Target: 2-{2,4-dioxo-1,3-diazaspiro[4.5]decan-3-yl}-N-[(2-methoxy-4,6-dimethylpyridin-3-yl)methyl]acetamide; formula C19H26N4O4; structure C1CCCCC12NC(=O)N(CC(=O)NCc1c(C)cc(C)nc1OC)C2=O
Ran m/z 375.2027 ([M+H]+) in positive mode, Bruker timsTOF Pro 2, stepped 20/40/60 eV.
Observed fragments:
77.0384 3
93.0702 4
107.0730 6
120.0811 35
122.0966 10
138.0920 10
150.0919 100
375.2034 9
CCS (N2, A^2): 189.8
